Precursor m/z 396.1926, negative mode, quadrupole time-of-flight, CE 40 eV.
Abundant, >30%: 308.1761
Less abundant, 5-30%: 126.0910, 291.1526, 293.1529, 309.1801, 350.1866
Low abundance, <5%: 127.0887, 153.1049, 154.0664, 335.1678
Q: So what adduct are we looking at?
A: [M+HCOO]-
Q: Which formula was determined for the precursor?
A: C22H26N3O4-
Q: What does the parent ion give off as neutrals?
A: CH2O2 (formic acid from the adduct) to 350.1866
Q: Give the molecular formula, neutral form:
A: C21H25N3O2
Q: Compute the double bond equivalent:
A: 11
Q: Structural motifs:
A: amide, benzene ring, pyridine, piperidine
Q: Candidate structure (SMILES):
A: CC(=O)N1CCC(C(=O)NC(C)c2ccc(-c3cccnc3)cc2)CC1
